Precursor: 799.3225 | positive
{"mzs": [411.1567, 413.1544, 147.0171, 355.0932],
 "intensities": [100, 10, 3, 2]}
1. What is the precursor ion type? [2M+Na]+
2. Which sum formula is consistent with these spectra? C20H25ClN4O2
3. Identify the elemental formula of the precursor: C40H50Cl2N8NaO4+
4. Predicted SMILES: CC(C)(C)c1noc(CCC(=O)N2CCN(C3CC3)c3ccc(Cl)cc32)n1
5. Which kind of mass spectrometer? Bruker timsTOF Pro 2
6. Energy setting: 20/40/60 eV combined
7. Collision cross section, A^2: 261.6
